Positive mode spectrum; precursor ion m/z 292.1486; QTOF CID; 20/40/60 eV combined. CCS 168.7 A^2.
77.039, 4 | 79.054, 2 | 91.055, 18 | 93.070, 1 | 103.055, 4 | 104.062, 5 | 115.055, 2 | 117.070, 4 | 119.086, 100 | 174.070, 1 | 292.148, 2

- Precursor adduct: [M+H]+
- Molecular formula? C15H21N3OS
- Major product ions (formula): 119.086 C9H11+, 117.070 C9H9+, 104.062 C8H8+, 91.055 C7H7+, 77.039 C6H5+
- What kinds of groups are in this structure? alcohol, thioether, benzene ring
- Report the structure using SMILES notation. n1(CCC)c(CO)nnc1SCc1ccc(C)c(C)c1
